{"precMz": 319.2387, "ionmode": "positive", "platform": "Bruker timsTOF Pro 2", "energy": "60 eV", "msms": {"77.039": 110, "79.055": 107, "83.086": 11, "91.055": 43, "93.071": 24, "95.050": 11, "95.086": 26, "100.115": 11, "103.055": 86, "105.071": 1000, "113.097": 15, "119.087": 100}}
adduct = [M+H]+
formula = C19H30N2O2
fragments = 119.087 C9H11+; 105.071 C8H9+; 103.055 C8H7+; 79.055 C6H7+; 77.039 C6H5+
diagnostic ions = 91.055 = benzyl/tropylium, 77.039 = phenyl
smiles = CCC1CC(NC(=O)NCc2ccccc2CC(C)C)CCO1
